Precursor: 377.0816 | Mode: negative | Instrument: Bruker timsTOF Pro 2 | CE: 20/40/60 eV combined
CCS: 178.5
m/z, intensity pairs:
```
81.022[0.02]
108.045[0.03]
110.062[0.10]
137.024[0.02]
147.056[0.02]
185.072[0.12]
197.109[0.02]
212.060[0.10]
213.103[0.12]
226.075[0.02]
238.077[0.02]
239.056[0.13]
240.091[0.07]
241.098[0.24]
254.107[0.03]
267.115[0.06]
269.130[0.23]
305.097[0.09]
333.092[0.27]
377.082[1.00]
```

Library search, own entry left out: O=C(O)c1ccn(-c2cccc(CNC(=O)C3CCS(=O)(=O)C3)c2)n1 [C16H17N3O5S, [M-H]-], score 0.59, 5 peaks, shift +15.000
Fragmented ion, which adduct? [M-H]-
Best-fit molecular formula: C17H18N2O6S
What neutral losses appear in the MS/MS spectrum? CO2 (carbon dioxide) to 333.092
Any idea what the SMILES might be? Cc1oc(CNC(=O)c2ccc(N3CCCS3(=O)=O)cc2)cc1C(=O)O
